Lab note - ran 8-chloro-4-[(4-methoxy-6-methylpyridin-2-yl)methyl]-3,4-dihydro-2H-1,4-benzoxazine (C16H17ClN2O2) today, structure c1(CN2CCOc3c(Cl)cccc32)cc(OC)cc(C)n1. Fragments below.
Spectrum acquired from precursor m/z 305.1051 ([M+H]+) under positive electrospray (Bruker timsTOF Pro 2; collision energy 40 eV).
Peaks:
**> 30 %** 137.084
**5–30 %** 108.081 [C7H10N+] 136.076 [C8H10NO+] 154.006 [C7H5ClNO+] 169.030
**≤ 5 %** 94.066 [C6H8N+] 106.066 [C7H8N+] 107.074 [C7H9N+] 109.065 134.061 [C8H8NO+] 168.022 [C8H7ClNO+] 182.038 [C9H9ClNO+] 213.103 269.130 [C16H17N2O2+] 305.106 [C16H18ClN2O2+]
CCS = 170.1
